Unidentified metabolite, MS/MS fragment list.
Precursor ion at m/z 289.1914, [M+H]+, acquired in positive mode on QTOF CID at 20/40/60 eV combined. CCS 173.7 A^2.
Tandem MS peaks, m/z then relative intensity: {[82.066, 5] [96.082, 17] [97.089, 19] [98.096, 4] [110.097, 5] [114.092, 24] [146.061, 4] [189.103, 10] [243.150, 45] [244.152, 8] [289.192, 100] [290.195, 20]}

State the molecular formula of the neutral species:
C17H24N2O2
Inferred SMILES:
c1c(C#N)cccc1OCCN1CCC(COCC)CC1
